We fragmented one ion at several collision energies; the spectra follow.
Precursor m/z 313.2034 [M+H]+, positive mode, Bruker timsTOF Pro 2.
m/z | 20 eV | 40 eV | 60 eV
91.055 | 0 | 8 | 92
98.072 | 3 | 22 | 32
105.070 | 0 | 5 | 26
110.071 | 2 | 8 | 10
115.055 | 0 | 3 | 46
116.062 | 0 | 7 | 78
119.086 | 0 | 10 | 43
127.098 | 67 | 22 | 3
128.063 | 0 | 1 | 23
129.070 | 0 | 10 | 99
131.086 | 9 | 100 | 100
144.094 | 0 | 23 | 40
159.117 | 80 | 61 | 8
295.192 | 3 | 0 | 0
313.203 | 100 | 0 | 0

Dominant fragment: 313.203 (C18H25N4O+) at low energy, 131.086 (C10H11+) at high energy.
- What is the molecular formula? C18H24N4O
- 2D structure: CCn1cnnc1CNC(=O)C1(c2cc(C)cc(C)c2)CCC1
